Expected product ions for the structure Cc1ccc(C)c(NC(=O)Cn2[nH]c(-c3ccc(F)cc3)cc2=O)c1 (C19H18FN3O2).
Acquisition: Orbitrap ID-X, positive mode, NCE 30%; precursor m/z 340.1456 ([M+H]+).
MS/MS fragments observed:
+ ≤ 5 %: 163.0663 164.0503
++ 5–30 %: 122.0960 219.0564
+++ > 30 %: 191.0612
